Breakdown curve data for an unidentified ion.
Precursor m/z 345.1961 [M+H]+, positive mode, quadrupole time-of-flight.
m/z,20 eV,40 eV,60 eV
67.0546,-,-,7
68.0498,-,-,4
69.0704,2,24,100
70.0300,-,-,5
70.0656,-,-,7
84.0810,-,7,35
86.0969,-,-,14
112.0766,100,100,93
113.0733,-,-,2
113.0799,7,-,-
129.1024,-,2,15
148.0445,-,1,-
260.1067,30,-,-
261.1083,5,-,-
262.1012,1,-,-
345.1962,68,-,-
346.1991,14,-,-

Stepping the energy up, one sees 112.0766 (C6H10NO+) lose its lead to 69.0704 (C5H9+).
FRAGMENTS	260.1067 C10H18N3O3S+; 129.1024 C6H13N2O+; 112.0766 C6H10NO+; 86.0969 C5H12N+; 84.0810 C5H10N+; 69.0704 C5H9+
FORMULA	C15H28N4O3S
SMILES	O=C(N1CCCCC1)N1CCN(S(=O)(=O)N2CCCCC2)CC1
NAME	1-(piperidine-1-carbonyl)-4-(piperidine-1-sulfonyl)piperazine
